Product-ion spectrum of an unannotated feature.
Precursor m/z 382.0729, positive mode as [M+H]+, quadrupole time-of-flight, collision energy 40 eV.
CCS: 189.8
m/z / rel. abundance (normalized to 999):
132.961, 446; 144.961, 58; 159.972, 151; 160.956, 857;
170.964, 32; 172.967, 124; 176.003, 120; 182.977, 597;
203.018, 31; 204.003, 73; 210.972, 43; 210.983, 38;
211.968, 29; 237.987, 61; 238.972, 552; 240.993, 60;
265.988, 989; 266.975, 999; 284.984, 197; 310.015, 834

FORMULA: C17H17Cl2N3O3
SMILES: CCC1COCCN1C(=O)c1ccc(Oc2cccc(Cl)c2Cl)nn1
NAME: 4-[6-(2,3-dichlorophenoxy)pyridazine-3-carbonyl]-3-ethylmorpholine
